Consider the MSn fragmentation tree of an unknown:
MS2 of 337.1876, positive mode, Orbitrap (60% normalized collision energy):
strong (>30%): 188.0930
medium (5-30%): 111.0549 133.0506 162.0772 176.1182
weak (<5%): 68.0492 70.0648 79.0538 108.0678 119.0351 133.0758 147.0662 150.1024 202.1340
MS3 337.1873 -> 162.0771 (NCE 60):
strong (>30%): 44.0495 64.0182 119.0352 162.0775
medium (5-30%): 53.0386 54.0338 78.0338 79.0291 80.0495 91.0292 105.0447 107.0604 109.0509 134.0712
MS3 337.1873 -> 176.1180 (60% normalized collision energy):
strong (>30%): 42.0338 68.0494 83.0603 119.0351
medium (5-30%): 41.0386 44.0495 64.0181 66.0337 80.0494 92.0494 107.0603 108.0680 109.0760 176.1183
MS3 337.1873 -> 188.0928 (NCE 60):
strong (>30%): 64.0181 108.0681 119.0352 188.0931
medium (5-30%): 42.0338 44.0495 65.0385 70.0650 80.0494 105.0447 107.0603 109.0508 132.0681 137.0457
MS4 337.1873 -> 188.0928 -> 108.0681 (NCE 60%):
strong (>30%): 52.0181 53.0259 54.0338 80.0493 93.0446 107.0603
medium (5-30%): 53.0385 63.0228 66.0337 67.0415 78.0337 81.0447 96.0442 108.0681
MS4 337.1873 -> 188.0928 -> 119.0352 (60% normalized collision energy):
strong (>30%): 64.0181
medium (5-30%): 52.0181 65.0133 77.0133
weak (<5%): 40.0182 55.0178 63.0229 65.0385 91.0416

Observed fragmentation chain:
C17H21N8+ -(C10H13N3)-> C7H8N5+
C17H21N8+ -(C7H7N5)-> C10H14N3+
C17H21N8+ -(C8H11N3)-> C9H10N5+ -(C3H2N3)-> C6H8N2+
C17H21N8+ -(C8H11N3)-> C9H10N5+ -(C4H7N)-> C5H3N4+
Question: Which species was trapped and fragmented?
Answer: [M+H]+
Question: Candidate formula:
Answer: C17H20N8
Question: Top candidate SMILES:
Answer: c1(C2CC2)nc(C)cc(N2CCN(c3ncnc4[nH]ncc34)CC2)n1
